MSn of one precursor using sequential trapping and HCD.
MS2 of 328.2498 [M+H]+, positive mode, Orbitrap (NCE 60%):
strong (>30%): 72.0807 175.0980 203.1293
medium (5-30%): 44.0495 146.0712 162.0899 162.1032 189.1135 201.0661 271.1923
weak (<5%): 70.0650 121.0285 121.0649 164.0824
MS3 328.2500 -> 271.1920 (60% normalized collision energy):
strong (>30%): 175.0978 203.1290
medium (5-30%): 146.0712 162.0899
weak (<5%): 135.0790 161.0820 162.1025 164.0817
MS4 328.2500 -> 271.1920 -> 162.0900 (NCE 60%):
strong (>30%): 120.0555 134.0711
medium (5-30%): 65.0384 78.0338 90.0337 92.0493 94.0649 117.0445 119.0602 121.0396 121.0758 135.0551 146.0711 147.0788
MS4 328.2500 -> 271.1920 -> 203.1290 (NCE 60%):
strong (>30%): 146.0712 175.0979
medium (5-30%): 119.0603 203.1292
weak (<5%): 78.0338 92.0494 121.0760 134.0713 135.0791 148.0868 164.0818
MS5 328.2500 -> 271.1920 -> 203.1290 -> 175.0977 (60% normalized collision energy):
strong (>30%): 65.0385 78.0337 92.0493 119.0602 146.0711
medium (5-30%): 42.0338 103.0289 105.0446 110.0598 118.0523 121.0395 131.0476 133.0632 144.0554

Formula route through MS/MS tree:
C19H30N5+ -(C3H7N)-> C16H23N4+ -(C8H13)-> C8H10N4+
C19H30N5+ -(C3H7N)-> C16H23N4+ -(C5H8)-> C11H15N4+ -(C2H4)-> C9H11N4+
Formula: C19H29N5
Smiles: C1CCC(n2c(C)c(C)c3c(N4CCCN(C)CC4)ncnc32)C1
